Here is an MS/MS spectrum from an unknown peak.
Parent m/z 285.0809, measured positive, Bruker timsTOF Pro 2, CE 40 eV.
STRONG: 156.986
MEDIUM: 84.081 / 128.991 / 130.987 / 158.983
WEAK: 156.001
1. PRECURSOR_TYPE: [M+H]+
2. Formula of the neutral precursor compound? C13H14ClFN2O2
3. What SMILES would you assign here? O=C(NC1CCCCNC1=O)c1ccc(F)cc1Cl
